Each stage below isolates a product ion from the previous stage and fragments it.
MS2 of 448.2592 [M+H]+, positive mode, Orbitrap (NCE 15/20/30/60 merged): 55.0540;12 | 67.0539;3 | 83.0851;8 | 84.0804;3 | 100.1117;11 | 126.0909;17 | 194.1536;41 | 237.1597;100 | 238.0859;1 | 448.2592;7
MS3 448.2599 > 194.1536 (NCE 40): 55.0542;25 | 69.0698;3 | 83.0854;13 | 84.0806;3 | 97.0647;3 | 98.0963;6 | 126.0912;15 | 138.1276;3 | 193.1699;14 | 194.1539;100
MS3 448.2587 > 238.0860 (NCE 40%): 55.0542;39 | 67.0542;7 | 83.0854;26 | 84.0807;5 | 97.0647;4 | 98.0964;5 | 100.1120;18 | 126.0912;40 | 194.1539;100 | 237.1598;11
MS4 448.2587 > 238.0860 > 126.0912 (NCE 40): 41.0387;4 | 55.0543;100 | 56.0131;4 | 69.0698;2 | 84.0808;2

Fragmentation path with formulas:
C27H34N3O3+ -(C15H14N2O2)-> C12H20NO+
C27H34N3O3+ -(C12H22N2O)-> C15H12NO2+ -(C8O)-> C7H12NO+
Formula: C27H33N3O3
Smiles: CC1CCN(C(=O)C2CCN(C(=O)Nc3cccc(-c4ccc5c(c4)CCO5)c3)CC2)CC1
